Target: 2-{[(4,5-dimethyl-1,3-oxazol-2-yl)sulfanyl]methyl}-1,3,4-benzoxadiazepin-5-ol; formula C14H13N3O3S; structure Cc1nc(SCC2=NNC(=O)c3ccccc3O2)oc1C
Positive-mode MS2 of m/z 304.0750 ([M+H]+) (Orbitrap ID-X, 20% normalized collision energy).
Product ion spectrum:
>30%: 110.0598 [C6H8NO+] 121.0282 [C7H5O2+] 175.0501 [C9H7N2O2+] 271.0950 304.0744 [C14H14N3O3S+]
5-30%: 91.0540 98.0599 [C5H8NO+] 142.0319 [C6H8NOS+] 176.0580 [C9H8N2O2+] 270.0876
<5%: 119.0490 130.0319 [C5H8NOS+]
